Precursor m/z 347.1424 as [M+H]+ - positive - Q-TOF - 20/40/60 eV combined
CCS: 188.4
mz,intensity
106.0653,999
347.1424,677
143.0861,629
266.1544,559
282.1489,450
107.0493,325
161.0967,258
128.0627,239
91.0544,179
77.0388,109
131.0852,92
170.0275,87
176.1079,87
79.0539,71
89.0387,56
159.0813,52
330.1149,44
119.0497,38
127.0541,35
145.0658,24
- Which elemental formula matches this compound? C18H22N2O3S
- Propose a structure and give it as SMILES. CC(C)Cc1ccccc1C(=O)NCc1ccc(S(N)(=O)=O)cc1
